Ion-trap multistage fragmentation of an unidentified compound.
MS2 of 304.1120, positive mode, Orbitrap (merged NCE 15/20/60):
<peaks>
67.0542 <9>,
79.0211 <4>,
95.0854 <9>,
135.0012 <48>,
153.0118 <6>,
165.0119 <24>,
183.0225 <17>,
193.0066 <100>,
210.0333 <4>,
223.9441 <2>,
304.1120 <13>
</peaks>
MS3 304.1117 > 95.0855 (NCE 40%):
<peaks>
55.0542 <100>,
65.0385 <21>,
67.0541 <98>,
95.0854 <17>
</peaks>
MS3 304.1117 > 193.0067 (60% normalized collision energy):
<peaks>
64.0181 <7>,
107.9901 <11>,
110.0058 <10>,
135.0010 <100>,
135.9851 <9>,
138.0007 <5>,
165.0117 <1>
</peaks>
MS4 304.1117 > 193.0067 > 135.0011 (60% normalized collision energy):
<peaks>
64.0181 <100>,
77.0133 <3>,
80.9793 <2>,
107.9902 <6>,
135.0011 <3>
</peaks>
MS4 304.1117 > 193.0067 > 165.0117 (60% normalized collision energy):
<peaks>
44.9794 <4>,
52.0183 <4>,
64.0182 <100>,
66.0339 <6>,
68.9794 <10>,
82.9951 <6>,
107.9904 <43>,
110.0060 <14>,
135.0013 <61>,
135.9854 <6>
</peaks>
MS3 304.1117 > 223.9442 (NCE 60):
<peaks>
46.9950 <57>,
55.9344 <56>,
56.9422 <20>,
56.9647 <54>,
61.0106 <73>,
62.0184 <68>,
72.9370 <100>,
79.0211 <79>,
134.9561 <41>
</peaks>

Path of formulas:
C15H18N3O2S+ -(C8H7N3O2S)-> C7H11+
C15H18N3O2S+ -(C7H13N)-> C8H5N2O2S+ -(C2H2O2)-> C6H3N2S+
C15H18N3O2S+ -(C7H13N)-> C8H5N2O2S+ -(CO)-> C7H5N2OS+
1. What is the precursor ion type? [M+H-H2O]+
2. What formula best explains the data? C15H19N3O3S
3. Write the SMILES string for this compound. O=C(Cn1cnc2sccc2c1=O)NCC1(O)CCCCC1
